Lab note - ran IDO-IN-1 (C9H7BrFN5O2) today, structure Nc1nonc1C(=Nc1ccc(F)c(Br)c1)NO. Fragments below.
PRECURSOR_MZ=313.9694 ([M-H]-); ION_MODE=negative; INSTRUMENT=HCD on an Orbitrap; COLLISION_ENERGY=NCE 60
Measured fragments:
S, >30%: 78.918 [Br-]
M, 5-30%: 41.998 [CNO-]
W, <5%: 188.935, 212.946 [C7H3BrFN2-]
